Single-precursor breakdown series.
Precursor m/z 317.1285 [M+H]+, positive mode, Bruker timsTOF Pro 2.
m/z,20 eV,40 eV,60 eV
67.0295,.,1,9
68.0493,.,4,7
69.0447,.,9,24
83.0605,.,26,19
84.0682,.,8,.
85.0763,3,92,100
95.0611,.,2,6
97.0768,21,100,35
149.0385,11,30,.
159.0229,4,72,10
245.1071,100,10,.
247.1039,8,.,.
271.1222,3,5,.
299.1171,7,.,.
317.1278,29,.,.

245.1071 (C9H17N4O2S+) dominates at low energy and 85.0763 (C4H9N2+) at high energy.
1. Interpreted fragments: 245.1071 C9H17N4O2S+; 159.0229 C5H7N2O2S+; 97.0768 C5H9N2+; 85.0763 C4H9N2+; 83.0605 C4H7N2+; 69.0447 C3H5N2+
2. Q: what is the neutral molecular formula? C12H20N4O4S
3. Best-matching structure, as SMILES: OC(C)C(=O)N1CCN(S(=O)(=O)c2cnn(CC)c2)CC1
